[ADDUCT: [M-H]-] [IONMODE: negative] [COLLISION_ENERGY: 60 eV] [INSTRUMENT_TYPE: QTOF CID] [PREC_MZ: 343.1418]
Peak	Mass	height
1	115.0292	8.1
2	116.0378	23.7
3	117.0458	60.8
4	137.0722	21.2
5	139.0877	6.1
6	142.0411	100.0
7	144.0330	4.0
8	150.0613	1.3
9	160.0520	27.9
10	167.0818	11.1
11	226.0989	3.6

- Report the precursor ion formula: C17H19N4O4-
- List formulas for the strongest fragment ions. 167.0818 C8H11N2O2-; 160.0520 C8H6N3O-; 142.0411 C8H4N3-; 139.0877 C7H11N2O-; 137.0722 C7H9N2O-; 117.0458 C7H5N2-; 116.0378 C7H4N2-; 115.0292 C7H3N2-
- Suggest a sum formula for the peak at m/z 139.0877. C7H11N2O-
- What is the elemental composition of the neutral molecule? C17H20N4O4
- Determine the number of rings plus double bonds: 10
- functional_groups: ester, amide, methoxy, benzene ring, pyrazole
- Annotated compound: methyl 2-{[1-(1H-indazole-5-amido)cyclopentyl]formamido}acetate
- Structure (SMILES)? COC(=O)CNC(=O)C1(NC(=O)c2ccc3[nH]ncc3c2)CCCC1
